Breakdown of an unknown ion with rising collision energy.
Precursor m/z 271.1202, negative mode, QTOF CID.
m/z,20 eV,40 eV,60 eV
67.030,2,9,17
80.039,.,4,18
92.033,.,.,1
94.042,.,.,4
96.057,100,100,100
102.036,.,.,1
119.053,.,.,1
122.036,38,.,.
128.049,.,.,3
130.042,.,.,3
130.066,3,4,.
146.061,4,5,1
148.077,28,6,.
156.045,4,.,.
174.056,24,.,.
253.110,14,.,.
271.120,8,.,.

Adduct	[M-H]-
Fragments	253.110 C14H13N4O-, 174.056 C10H8NO2-, 148.077 C9H10NO-, 122.036 C5H4N3O-, 96.057 C4H6N3-, 80.039 C4H4N2-, 67.030 C3H3N2-
Formula	C14H16N4O2
Smiles	O=C(NCc1cc[nH]n1)NC1c2ccccc2CC1O
